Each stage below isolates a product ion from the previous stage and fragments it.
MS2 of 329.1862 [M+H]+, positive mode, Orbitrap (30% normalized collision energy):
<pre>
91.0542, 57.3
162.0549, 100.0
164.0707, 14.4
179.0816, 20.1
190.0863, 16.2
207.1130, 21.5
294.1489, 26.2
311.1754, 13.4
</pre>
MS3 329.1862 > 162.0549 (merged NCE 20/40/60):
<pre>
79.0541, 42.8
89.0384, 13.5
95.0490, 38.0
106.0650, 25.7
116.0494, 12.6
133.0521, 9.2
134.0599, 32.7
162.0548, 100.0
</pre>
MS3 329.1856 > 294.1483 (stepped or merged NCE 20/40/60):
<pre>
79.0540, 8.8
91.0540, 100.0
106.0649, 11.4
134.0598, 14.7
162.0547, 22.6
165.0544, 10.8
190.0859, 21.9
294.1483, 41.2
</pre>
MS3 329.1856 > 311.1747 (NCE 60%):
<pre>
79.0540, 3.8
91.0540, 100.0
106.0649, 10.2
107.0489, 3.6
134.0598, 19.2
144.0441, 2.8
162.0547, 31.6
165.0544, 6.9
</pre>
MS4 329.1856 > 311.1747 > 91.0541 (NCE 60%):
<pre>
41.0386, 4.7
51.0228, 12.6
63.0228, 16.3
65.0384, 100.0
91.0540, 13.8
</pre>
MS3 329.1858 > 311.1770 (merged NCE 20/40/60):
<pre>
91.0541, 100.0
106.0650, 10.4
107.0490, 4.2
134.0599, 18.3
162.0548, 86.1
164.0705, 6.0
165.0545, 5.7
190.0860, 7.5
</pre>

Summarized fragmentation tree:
C19H25N2O3+ -(C10H17NO)-> C9H8NO2+
C19H25N2O3+ -(H5NO)-> C19H20NO2+
C19H25N2O3+ -(H2O)-> C19H23N2O2+ -(C12H16N2O2)-> C7H7+
Question: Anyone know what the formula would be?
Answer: C19H24N2O3
Question: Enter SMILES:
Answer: CC(CCc1ccccc1)NCC(O)c1ccc(O)c(C(N)=O)c1
Question: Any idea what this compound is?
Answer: labetalol
